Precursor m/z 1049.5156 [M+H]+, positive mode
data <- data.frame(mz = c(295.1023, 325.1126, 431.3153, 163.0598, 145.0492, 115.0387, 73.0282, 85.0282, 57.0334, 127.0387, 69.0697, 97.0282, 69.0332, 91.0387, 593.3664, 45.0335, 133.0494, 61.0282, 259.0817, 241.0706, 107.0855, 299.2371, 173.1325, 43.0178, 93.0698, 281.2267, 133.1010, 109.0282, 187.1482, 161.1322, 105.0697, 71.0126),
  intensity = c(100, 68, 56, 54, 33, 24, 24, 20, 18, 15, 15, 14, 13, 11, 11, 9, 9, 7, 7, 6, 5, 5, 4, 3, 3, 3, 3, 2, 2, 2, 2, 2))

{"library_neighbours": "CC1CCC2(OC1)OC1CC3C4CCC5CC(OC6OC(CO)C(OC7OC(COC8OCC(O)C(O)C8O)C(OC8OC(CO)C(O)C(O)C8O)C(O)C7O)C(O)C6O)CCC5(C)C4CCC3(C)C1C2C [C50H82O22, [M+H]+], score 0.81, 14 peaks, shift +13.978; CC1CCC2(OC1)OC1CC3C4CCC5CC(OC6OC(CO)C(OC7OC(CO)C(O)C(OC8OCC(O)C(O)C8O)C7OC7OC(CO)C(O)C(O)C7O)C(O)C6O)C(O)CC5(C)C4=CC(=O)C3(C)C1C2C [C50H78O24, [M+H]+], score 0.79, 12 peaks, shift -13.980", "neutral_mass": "1048.5090", "formula": "C50H80O23", "rdbe": "11", "class": "Lipids and lipid-like molecules > Steroids and steroid derivatives", "np_class": "Terpenoids; Steroids; Spirostane steroids", "smiles": "CC1CCC2(OC1)OC1CC3C4CCC5CC(OC6OC(CO)C(OC7OC(CO)C(O)C(OC8OCC(O)C(O)C8O)C7OC7OC(CO)C(O)C(O)C7O)C(O)C6O)CCC5(C)C4CC(=O)C3(C)C1C2C", "name": "Terrestrosin D", "main_family": "Zygophyllaceae", "instrument": "Orbitrap ID-X, MSn scans merged into one pseudo-MS2", "collision_energy": "merged NCE 15/20/40/60"}
